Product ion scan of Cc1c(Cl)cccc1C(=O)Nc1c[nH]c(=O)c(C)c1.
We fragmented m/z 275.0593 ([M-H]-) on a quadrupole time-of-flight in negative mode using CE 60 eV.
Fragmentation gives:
STRONG [30-100%]: 149.0364 [C7H5N2O2-]
MEDIUM [5-30%]: 94.0304 [C5H4NO-] 121.0401 [C6H5N2O-] 130.0292 [C8H4NO-]
WEAK [0-5%]: 106.0405 122.0260 [C6H4NO2-] 122.0501
Collision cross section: 165.3
